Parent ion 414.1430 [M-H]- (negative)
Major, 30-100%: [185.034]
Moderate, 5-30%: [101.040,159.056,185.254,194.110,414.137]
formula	C22H20F3N3O2
fragments	159.056 C9H7N2O-; 101.040 C8H5-
name	4-(2-oxo-2-{3-[3-(trifluoromethyl)phenyl]piperidin-1-yl}ethyl)-1,2-dihydrophthalazin-1-one
smiles	O=C(Cc1n[nH]c(=O)c2ccccc12)N1CCCC(c2cccc(C(F)(F)F)c2)C1
instrument	Bruker timsTOF Pro 2
collision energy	40 eV
ccs	218.6
